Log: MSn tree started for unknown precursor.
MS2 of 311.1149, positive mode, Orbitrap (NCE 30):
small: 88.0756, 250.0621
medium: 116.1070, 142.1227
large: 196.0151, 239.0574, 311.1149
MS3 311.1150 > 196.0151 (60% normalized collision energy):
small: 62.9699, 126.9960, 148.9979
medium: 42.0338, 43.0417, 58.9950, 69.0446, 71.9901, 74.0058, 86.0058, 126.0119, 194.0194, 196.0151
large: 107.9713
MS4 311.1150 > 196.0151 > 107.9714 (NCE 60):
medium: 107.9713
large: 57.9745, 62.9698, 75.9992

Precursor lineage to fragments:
C11H18F3N4OS+ -(C6H13NO)-> C5H5F3N3S+
adduct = [M+H]+
formula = C11H17F3N4OS
smiles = CC1(C)CN(CCNc2nc(C(F)(F)F)ns2)CCO1
